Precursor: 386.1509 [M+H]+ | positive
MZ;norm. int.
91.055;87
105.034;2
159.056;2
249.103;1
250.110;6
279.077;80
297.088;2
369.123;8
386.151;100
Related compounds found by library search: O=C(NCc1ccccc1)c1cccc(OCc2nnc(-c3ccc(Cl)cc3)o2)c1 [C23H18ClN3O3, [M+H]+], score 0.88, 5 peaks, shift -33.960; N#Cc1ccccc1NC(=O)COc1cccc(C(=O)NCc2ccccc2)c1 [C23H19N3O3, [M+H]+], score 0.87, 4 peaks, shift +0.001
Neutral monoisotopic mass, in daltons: 385.1426
What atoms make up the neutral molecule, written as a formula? C23H19N3O3
Give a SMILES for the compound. C(=O)(NCc1ccccc1)c1cccc(OCc2nnc(-c3ccccc3)o2)c1
Instrument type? Bruker timsTOF Pro 2
CE: 20 eV
CCS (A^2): 197.4
